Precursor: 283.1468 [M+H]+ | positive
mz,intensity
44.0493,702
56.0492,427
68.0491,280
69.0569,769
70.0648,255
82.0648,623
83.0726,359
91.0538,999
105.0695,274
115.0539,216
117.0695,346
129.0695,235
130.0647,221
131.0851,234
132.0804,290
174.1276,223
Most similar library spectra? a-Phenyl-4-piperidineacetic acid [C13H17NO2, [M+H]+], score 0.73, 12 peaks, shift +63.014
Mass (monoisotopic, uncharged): 282.1402
Candidate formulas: C9H23ClN6S (+0.6 ppm), C11H20F2N2O4 (+1.5 ppm), C14H22N2O2S (-2.4 ppm), C15H23O3P (+3.7 ppm); 12 CHNOPSFCl formulas within 5 ppm
Molecular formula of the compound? C14H22N2O2S
Interpreted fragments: 91.0538 C7H7+; 69.0569 C4H7N+; 44.0493 C2H6N+
Compound: 4-benzyl-N,N-dimethylpiperidine-1-sulfonamide
Report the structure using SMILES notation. CN(C)S(=O)(=O)N1CCC(Cc2ccccc2)CC1
MS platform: Orbitrap ID-X
Energy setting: NCE 60%
